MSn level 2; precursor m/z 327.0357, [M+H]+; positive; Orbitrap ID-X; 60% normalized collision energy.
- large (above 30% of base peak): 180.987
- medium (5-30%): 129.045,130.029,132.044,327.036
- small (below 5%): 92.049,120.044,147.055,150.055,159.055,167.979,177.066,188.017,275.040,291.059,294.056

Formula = C17H11ClN2OS
Smiles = C(c1nc(=O)c2ccccc2[nH]1)c1csc2ccc(Cl)cc12
